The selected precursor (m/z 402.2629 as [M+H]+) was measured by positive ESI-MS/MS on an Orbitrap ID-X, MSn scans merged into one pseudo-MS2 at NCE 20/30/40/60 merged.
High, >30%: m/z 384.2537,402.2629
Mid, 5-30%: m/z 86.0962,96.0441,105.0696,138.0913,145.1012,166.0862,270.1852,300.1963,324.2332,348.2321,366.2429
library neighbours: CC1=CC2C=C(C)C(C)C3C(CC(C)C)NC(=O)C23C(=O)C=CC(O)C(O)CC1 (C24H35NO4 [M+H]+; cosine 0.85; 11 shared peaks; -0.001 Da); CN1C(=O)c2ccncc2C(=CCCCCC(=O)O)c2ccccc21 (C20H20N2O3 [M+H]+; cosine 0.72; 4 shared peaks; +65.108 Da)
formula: C24H35NO4
precursor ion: C24H36NO4+
neutral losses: H2O (water) to 384.2537; H4O2 (two waters) to 366.2429
rdbe: 8
smiles: OC1CCC2(C)OC1C1C2CC(=O)C23C(=O)NC(CC(C)C)C2C(C)C(C)=CC13
